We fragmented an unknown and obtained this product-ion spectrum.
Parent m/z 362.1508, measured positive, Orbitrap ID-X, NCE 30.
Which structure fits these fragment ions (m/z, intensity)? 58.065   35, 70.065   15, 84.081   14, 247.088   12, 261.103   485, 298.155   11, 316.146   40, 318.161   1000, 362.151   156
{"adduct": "[M+H]+", "fragments": "318.161 C17H21FN3O2+, 316.146 C17H19FN3O2+, 261.103 C14H14FN2O2+, 58.065 C3H8N+", "formula": "C18H20FN3O4", "class": "Quinoline carboxylic acids", "smiles": "CC1COc2c(N3CCN(C)CC3)c(F)cc3c(=O)c(C(=O)O)cn1c23", "name": "Levofloxacin"}
